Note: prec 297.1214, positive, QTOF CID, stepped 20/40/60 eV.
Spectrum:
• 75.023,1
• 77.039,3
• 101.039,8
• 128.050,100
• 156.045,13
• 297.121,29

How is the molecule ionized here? [M+H]+. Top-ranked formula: C15H15F3N2O. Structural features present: amide, benzene ring, pyridine, trifluoromethyl. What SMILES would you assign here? c1(C(=O)N(CC)CCC(F)(F)F)ccc2ccccc2n1.
